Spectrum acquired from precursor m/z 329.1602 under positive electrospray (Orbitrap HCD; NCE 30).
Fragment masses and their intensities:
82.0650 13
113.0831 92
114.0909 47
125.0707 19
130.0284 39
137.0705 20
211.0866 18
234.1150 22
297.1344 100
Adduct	[M+H]+
Formula	C17H20N4O3
Smiles	COCCN1C(=O)NC2CN(C(=O)c3cccc(C#N)c3)CCC21
